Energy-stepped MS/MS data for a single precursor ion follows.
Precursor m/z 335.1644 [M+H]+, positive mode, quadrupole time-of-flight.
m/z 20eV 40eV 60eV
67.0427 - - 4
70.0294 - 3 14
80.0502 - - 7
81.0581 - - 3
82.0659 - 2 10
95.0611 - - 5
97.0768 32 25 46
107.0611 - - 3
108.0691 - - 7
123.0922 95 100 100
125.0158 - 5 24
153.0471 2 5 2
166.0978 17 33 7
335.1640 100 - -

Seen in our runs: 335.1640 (C17H24ClN4O+) tops the low-energy scan, 123.0922 (C7H11N2+) tops the high-energy scan.
Q: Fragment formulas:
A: 166.0978 C8H12N3O+, 125.0158 C7H6Cl+, 123.0922 C7H11N2+, 97.0768 C5H9N2+, 70.0294 C3H4NO+
Q: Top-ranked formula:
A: C17H23ClN4O
Q: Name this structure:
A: 1-[2-(3-chlorophenyl)propan-2-yl]-3-[1-(1,3-dimethyl-1H-pyrazol-4-yl)ethyl]urea
Q: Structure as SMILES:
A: Cc1nn(C)cc1C(C)NC(=O)NC(C)(C)c1cccc(Cl)c1
